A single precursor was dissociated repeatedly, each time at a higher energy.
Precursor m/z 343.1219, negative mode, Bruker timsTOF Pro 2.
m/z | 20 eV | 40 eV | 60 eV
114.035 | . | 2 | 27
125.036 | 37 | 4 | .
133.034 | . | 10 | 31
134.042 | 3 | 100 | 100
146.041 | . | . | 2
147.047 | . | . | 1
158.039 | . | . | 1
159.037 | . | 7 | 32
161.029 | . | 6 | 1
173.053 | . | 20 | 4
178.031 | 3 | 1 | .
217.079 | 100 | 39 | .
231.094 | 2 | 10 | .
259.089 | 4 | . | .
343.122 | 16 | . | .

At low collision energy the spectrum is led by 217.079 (C12H10FN2O-); at high energy, 134.042 (C8H5FN-) takes over.
Question: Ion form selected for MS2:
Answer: [M-H]-
Question: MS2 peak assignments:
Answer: 217.079 C12H10FN2O-; 173.053 C10H6FN2-; 159.037 C9H4FN2-; 134.042 C8H5FN-; 133.034 C8H4FN-; 125.036 C5H5N2O2-; 114.035 C8H4N-
Question: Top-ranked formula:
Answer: C17H17FN4O3
Question: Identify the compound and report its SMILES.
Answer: Cc1noc(C2CN(C(=O)c3cc4c(F)cccc4[nH]3)CC(C)O2)n1
